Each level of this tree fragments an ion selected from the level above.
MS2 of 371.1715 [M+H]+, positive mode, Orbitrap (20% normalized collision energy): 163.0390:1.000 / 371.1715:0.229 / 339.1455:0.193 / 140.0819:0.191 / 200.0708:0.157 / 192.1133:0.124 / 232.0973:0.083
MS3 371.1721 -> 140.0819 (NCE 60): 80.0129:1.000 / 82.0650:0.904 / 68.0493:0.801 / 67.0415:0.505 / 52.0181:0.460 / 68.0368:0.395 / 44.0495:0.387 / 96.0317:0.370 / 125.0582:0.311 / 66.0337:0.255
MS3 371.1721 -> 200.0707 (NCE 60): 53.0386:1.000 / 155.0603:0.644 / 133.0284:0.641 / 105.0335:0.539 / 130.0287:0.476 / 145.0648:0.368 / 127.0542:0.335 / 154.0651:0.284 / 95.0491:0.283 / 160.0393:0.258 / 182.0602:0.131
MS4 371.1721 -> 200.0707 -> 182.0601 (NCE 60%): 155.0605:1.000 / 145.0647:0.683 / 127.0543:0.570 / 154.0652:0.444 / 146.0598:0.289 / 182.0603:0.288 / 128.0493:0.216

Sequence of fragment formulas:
C19H23N4O4+ -(C13H13NO3)-> C6H10N3O+
C19H23N4O4+ -(C7H13N3O2)-> C12H10NO2+ -(H2O)-> C12H8NO+
Question: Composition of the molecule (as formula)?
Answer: C19H22N4O4
Question: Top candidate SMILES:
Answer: COC(=O)c1ccccc1C(=O)N1CCC(Oc2ccc(N(C)C)nn2)C1
